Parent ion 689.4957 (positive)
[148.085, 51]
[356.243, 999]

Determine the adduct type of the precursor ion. [2M+Na]+. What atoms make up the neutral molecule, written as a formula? C18H31N5O. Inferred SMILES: CN(CCn1cccn1)C(=O)NC1CCN(CC2CCCC2)CC1. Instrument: Bruker timsTOF Pro 2. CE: 60 eV. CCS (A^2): 279.2.
